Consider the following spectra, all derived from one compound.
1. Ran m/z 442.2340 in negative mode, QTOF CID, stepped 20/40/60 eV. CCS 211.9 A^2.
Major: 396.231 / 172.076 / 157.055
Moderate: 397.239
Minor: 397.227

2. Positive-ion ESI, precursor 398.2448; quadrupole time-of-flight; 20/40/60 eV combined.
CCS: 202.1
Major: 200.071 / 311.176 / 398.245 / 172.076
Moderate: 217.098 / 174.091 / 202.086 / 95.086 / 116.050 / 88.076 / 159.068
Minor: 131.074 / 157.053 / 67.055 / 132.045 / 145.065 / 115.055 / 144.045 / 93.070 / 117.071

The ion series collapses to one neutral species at 397.2358 from 442.2340 as [M+HCOO]-; 397.2375 from 398.2448 as [M+H]+.
1. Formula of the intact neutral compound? C23H31N3O3
2. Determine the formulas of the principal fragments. from the [M+H]+ precursor, 311.176 C19H23N2O2+; 217.098 C12H13N2O2+; 200.071 C12H10NO2+; 174.091 C11H12NO+; 172.076 C11H10NO+
3. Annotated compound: 6-methoxy-2-methyl-N-{[1-(morpholin-4-yl)cyclohexyl]methyl}quinoline-3-carboxamide
4. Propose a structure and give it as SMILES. COc1ccc2nc(C)c(C(=O)NCC3(N4CCOCC4)CCCCC3)cc2c1
